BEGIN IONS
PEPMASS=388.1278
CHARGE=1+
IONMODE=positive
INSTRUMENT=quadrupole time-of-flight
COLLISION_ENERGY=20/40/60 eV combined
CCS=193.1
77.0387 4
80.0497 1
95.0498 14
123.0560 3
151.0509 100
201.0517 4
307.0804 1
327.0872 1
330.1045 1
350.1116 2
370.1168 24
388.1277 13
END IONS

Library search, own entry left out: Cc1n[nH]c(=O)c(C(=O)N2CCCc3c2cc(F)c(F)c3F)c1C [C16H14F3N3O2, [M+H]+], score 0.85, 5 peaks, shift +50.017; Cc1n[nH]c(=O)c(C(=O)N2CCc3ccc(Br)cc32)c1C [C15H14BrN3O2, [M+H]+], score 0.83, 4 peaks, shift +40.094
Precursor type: [M+H]+
Which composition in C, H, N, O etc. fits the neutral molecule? C20H16F3N3O2
Sum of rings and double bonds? 13
Top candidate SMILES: Cc1n[nH]c(=O)c(C(=O)Nc2ccc(-c3ccccc3)c(C(F)(F)F)c2)c1C
Putative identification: 5,6-dimethyl-3-oxo-N-[2-(trifluoromethyl)-[1,1'-biphenyl]-4-yl]-2,3-dihydropyridazine-4-carboxamide
